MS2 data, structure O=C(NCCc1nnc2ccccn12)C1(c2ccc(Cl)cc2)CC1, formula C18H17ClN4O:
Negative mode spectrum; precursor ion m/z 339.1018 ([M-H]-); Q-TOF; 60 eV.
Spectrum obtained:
132.0608 | 6
132.0541 | 17
119.0519 | 2
91.0341 | 22
91.0301 | 100
